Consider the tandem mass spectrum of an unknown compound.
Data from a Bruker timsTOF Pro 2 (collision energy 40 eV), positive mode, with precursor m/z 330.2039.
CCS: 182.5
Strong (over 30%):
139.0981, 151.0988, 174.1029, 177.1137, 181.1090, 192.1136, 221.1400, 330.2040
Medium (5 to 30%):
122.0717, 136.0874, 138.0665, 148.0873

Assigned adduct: [M+H]+. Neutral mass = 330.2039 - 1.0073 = 329.1966 Da.
How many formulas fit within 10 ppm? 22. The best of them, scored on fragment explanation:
C16H23N7O +0.7 ppm, 100%
C13H24FN7O2 -2.8 ppm, 91%
C14H28N5O2P -4.4 ppm, 91%
We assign C16H23N7O, which fits the MS/MS peaks best (+0.7 ppm; RDBE = 9).
Peak-by-peak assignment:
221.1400 C11H17N4O+, loss of C5H7N3
192.1136 C10H14N3O+, loss of C6H10N4
177.1137 C9H13N4+, loss of C7H11N3O
174.1029 C10H12N3+, loss of C6H12N4O
139.0981 C6H11N4+, loss of C10H13N3O
Q: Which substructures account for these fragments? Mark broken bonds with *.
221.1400 *C1CCC(CNc2ccnc(N(C)C)n2)O1
192.1136 *CC1CCC(c2nc(C3CC3)n[nH]2)O1
177.1137 *CC(*)CNc1ccnc(N(C)C)n1
139.0981 *Nc1ccnc(N(C)C)n1
Final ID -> C1(CNc2ccnc(N(C)C)n2)CCC(c2nc(C3CC3)n[nH]2)O1 | C16H23N7O
